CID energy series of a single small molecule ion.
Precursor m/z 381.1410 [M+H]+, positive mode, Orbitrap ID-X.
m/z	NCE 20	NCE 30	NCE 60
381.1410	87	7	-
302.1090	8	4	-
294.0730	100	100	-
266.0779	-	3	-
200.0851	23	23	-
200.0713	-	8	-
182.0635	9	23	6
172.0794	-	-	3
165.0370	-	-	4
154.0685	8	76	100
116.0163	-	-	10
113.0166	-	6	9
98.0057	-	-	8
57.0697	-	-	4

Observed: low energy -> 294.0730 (C13H16N3OS2+) base peak; high energy -> 154.0685 (C8H12NS+) base peak.
1. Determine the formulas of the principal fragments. 294.0730 C13H16N3OS2+; 200.0851 C8H14N3OS+; 182.0635 C9H12NOS+; 154.0685 C8H12NS+
2. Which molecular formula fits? C17H24N4O2S2
3. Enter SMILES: CC(C)(C)c1nc(CC(=O)Nc2nc(CN3CCOCC3)cs2)cs1
